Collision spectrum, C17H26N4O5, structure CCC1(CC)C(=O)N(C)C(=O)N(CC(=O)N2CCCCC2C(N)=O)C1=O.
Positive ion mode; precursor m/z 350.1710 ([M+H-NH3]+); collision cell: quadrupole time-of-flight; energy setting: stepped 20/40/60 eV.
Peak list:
BEGIN PEAKS
mz:84.0810 ab:100 C5H10N+
mz:239.1034 ab:41 C11H15N2O4+
mz:211.1084 ab:38 C10H15N2O3+
mz:154.0867 ab:21 C8H12NO2+
mz:126.0916 ab:11 C7H12NO+
mz:350.1714 ab:7 C17H24N3O5+
mz:70.0653 ab:5 C4H8N+
mz:98.0968 ab:5 C6H12N+
mz:83.0493 ab:5 C5H7O+
mz:97.0650 ab:4 C6H9O+
mz:322.1770 ab:2 C16H24N3O4+
mz:69.0701 ab:2 C5H9+
END PEAKS
Collision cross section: 178.7
